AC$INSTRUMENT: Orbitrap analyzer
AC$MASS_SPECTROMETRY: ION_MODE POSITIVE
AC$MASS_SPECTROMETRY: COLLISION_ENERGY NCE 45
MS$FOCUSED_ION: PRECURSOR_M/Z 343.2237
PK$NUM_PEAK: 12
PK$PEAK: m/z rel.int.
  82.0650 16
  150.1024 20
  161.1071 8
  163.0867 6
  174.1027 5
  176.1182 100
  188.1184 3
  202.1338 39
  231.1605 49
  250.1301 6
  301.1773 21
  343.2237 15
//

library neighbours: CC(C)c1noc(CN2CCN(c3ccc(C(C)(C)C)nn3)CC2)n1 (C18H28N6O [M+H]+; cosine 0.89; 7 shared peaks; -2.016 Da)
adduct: [M+H]+
candidate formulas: C10H30N8O3S (+0.8 ppm), C18H26N6O (-1.1 ppm), C23H28F2 (+1.5 ppm), C20H35ClS (+4.7 ppm); 12 CHNOPSFCl formulas within 5 ppm
formula: C18H26N6O
fragments: 301.1773 C15H21N6O+, 231.1605 C13H19N4+, 202.1338 C12H16N3+, 176.1182 C10H14N3+, 163.0867 C9H11N2O+, 161.1071 C10H13N2+, 150.1024 C8H12N3+, 82.0650 C5H8N+
rdbe: 9
smiles: Cc1nc2c(c(N3CCN(Cc4nc(C(C)C)no4)CC3)n1)CCC2
